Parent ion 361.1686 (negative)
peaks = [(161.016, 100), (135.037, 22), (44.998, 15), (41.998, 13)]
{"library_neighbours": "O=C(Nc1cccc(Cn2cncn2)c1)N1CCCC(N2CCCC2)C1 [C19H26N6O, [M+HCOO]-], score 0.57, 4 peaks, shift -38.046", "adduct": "[M+HCOO]-", "neutral_mass": "316.1699", "formula": "C17H21FN4O", "fragments": "161.016 C8H2FN2O-; 135.037 C7H4FN2-; 41.998 CNO-", "smiles": "N#Cc1cc(NC(=O)N2CCC(CN3CCCC3)C2)ccc1F", "instrument": "Orbitrap ID-X", "collision_energy": "60% (normalized)"}
